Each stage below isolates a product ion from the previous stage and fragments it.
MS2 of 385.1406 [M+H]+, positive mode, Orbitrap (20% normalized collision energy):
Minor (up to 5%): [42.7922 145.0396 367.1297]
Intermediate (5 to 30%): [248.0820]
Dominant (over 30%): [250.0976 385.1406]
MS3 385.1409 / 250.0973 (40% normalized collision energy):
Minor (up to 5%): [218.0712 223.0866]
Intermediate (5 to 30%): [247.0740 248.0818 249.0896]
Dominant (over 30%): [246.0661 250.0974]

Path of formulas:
C21H17N6O2+, minus C6H5N3O gives C15H12N3O+
Q: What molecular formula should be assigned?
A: C21H16N6O2
Q: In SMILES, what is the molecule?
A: O=C(Nc1cccc(Cn2nc3ccccn3c2=O)c1)c1ccc2cncn2c1
